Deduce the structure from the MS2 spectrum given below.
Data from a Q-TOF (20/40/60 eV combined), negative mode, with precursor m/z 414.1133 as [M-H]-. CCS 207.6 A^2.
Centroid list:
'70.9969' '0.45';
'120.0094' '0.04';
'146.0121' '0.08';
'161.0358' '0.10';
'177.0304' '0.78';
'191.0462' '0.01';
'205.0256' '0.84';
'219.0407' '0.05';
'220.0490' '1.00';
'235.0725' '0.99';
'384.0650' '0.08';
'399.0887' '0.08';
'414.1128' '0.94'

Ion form [M-H]-; neutral M computed as 414.1133 + 1.0073 = 415.1206.
Tolerance 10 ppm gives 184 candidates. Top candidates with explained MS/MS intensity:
C18H15F2N7O3 +0.3 ppm, 100%
C15H24F2NO8P -0.4 ppm, 100%
C13H21N9O3S2 -0.7 ppm, 100%
C20H21N3O5S +0.9 ppm, 100%
C17H22FN3O6S -1.8 ppm, 100%
C20H21N3O5S and C18H15F2N7O3 tie on the fragments. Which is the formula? C20H21N3O5S (+0.9 ppm, RDBE 12).
How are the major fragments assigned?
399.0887 C19H17N3O5S-, loss of a methyl radical (CH3)
384.0650 C18H14N3O5S-, loss of C2H6
235.0725 C11H11N2O4-, loss of C9H9NOS
219.0407 C10H7N2O4-, loss of C10H13NOS
Annotation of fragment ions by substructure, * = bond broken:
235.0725 *C(=O)Nc1cc(OC)c(OC)cc1C(=O)NC
Top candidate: N-[4,5-dimethoxy-2-(methylcarbamoyl)phenyl]-4-methyl-2-(5-methylfuran-2-yl)-1,3-thiazole-5-carboxamide, C20H21N3O5S, SMILES CNC(=O)c1cc(OC)c(OC)cc1NC(=O)c1sc(-c2ccc(C)o2)nc1C
